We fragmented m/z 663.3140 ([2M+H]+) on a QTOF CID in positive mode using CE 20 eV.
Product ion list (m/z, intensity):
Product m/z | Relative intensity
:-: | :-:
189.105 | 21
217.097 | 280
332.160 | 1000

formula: C17H21N3O4
smiles: O=C(O)C1CCCN1C(=O)CN1CCC(c2ccccc2)NC1=O
